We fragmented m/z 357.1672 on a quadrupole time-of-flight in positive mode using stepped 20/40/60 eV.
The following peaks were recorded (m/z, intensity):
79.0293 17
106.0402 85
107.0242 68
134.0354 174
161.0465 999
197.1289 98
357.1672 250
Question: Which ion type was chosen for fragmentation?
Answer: [M+H]+
Question: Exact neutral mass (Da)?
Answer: 356.1597
Question: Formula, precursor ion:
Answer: C17H21N6O3+
Question: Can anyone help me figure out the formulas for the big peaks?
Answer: 197.1289 C10H17N2O2+; 161.0465 C7H5N4O+; 107.0242 C5H3N2O+
Question: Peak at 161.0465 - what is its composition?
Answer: C7H5N4O+
Question: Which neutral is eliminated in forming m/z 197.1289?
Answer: C7H4N4O
Question: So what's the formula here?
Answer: C17H20N6O3
Question: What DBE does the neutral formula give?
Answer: 11
Question: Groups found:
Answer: amide; methoxy; pyridine; pyrazole
Question: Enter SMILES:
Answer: COCCn1cc(C2OCCC2C(=O)Nc2ccc3nncn3c2)cn1
